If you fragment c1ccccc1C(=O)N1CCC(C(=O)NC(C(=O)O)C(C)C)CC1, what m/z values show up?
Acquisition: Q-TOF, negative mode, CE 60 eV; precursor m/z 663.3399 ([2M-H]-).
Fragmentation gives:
strong (>30%): 116.0726 [C5H10NO2-] 120.0465 [C7H6NO-] 188.1083 [C12H14NO-] 331.1669 [C18H23N2O4-]
medium (5-30%): 166.1242 [C10H16NO-] 285.1616 [C17H21N2O2-] 287.1753 [C17H23N2O2-]
weak (<5%): 77.0401 [C6H5-]
